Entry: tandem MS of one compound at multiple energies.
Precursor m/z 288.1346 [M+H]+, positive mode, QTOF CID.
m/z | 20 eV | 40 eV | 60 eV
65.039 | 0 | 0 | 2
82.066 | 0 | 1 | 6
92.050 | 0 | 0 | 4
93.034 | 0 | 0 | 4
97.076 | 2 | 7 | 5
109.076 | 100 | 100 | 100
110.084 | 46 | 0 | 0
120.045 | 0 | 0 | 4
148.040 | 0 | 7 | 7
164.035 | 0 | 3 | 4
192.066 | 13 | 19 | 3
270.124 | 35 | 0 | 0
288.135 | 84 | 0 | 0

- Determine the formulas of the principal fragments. 270.124 C15H16N3O2+; 192.066 C10H10NO3+; 110.084 C6H10N2+; 109.076 C6H9N2+
- Based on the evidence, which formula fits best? C15H17N3O3
- Which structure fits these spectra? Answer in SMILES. Cc1cc(CN2CCOc3c(C(=O)O)cccc32)n(C)n1
